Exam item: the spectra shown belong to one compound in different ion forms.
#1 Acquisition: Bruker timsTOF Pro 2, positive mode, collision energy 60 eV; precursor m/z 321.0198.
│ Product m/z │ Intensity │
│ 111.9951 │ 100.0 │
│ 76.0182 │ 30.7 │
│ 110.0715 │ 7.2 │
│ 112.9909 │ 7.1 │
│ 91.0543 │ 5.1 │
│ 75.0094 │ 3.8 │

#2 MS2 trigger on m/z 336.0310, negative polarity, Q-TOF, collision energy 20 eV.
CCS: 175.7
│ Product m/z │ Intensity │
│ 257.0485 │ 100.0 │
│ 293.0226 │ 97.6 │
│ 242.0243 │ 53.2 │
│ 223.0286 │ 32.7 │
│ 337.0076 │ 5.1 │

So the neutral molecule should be 337.0391 from 321.0198 as [M+H-NH3]+, 337.0383 from 336.0310 as [M-H]-.
1. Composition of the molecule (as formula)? C15H13Cl2N3O2
2. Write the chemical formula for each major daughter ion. from the [M+H-NH3]+ precursor, 111.9951 C5H3ClN+, 76.0182 C5H2N+, 75.0094 C5HN+
3. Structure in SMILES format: CC(NC(=O)c1ncccc1Cl)(C(N)=O)c1cccc(Cl)c1
